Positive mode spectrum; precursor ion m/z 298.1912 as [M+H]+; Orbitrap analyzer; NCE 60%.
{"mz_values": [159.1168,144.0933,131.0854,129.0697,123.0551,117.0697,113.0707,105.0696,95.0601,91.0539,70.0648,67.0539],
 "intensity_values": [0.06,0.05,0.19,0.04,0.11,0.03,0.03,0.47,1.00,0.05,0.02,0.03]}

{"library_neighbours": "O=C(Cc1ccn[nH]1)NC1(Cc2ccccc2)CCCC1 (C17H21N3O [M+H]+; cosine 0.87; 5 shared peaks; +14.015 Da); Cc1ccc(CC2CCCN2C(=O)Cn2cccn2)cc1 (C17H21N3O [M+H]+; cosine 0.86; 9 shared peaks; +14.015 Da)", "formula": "C18H23N3O", "fragments": "159.1168 C12H15+; 144.0933 C11H12+; 131.0854 C10H11+; 129.0697 C10H9+; 123.0551 C6H7N2O+; 105.0696 C8H9+; 95.0601 C5H7N2+; 91.0539 C7H7+", "diagnostic_ions": "91.0539 = benzyl/tropylium", "groups": "amide, benzene ring, piperidine, pyrazole", "smiles": "Cc1ccc(C2CCCCN2C(=O)Cc2ccn(C)n2)cc1"}
